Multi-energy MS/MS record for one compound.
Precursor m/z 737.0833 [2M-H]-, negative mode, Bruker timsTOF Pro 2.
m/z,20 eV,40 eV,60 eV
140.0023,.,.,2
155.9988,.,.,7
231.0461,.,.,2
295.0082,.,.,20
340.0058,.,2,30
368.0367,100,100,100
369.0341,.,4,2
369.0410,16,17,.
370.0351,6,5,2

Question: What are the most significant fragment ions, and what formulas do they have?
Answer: 368.0367 C16H15ClNO5S-; 340.0058 C14H11ClNO5S-
Question: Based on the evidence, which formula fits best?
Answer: C16H16ClNO5S
Question: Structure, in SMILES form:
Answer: CCOc1cc(C)c(Cl)cc1S(=O)(=O)Nc1cccc(C(=O)O)c1
